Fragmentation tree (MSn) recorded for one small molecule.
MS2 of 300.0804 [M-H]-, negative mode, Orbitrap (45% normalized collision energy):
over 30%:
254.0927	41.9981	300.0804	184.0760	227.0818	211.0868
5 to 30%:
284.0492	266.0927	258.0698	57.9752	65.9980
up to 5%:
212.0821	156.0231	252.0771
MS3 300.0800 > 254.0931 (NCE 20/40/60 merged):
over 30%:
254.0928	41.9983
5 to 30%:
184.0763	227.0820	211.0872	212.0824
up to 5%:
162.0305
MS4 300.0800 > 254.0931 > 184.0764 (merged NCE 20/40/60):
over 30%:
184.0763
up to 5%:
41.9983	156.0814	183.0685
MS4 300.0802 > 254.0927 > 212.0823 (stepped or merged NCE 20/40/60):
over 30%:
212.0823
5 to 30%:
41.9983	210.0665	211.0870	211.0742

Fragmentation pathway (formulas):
C15H14N3O2S- -(CH2S)-> C14H12N3O2- -(C2H2O)-> C12H10N3O-
FORMULA	C15H15N3O2S
SMILES	CSc1nc(=O)c2c([nH]1)NC(=O)CC2c1ccc(C)cc1
